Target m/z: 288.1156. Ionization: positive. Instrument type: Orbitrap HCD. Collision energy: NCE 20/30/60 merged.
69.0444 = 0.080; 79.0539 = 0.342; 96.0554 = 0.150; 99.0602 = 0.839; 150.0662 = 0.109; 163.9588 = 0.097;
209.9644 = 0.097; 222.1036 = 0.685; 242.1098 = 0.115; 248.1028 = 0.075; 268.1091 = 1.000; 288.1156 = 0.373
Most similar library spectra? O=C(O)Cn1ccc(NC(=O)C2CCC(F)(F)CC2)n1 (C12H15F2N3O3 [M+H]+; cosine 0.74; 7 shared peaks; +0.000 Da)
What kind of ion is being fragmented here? [M+H]+
Exact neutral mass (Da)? 287.1081
Formula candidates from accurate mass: C12H15F2N3O3 (+0.6 ppm), C7H21N5O3S2 (-0.9 ppm), C10H17F4N3S (+1.4 ppm), C16H18NO2P (+2.8 ppm), C15H14FN3O2 (+4.6 ppm); 15 CHNOPSFCl formulas within 5 ppm
So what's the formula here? C12H15F2N3O3
What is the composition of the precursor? C12H16F2N3O3+
Which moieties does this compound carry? carboxylic acid, amide, pyrazole
Proposed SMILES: O=C(O)Cn1cc(NC(=O)C2CCC(F)(F)CC2)cn1
